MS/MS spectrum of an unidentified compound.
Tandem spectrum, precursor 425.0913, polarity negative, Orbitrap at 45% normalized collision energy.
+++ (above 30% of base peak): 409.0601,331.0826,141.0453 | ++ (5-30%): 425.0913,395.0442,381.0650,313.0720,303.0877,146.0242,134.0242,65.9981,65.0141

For [M-H]- the neutral molecule weighs 425.0913 + 1.0073 = 426.0986.
5 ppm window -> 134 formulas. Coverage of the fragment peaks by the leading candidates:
C15H19ClN8O3S -0.8 ppm, 100%
C16H22F3N2O4PS -1.0 ppm, 100%
C17H22ClF3N2O3S -1.4 ppm, 100%
C20H18N4O5S -2.8 ppm, 100%
Tied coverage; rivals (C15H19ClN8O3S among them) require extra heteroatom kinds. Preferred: C20H18N4O5S, -2.8 ppm, RDBE 14.
Diagnostic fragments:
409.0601 C19H13N4O5S-, loss of CH4
395.0442 C18H11N4O5S-, loss of C2H6
381.0650 C18H13N4O4S-, loss of C2H4O
331.0826 C18H11N4O3-, loss of C2H6O2S
313.0720 C18H9N4O2-, loss of C2H8O3S
303.0877 C17H11N4O2-, loss of C3H6O3S
Formula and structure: C20H18N4O5S; COc1cccc(-c2nc3c(c(S(C)(=O)=O)nn3-c3ccccc3)c(=O)[nH]2)c1OC
